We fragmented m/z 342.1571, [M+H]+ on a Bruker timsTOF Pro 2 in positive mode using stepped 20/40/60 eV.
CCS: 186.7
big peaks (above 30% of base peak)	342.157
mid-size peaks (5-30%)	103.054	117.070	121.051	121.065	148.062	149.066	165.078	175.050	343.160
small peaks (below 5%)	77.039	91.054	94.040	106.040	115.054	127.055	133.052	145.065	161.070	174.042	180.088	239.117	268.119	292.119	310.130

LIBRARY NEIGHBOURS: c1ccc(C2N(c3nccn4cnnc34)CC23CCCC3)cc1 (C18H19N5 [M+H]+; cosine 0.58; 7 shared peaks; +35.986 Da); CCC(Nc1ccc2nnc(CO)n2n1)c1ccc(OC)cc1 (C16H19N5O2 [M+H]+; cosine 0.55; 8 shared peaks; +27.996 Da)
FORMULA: C17H19N5O3
DIAGNOSTIC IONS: 91.054 = benzyl/tropylium
SMILES: COCc1ncc(-c2noc(CC(O)Cc3ccccc3)n2)c(N)n1
